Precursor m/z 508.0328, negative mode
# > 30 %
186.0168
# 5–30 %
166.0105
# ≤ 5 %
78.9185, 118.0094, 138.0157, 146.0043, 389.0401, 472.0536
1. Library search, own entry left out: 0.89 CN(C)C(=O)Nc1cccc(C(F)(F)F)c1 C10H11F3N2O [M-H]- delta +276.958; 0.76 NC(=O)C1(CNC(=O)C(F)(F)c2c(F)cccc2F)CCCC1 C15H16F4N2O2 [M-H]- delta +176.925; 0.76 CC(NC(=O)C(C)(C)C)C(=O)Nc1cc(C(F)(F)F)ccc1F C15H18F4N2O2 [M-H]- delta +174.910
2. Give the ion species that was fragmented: [M+Cl]-
3. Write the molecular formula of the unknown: C20H13F6N3O2S
4. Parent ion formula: C20H13ClF6N3O2S-
5. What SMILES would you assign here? CC(C#N)(COc1cc(C#N)ccc1C(F)(F)F)NC(=O)c1ccc(SC(F)(F)F)cc1
6. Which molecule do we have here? Monepantel
7. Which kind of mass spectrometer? Orbitrap ID-X
8. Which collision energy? NCE 15/20/60 merged
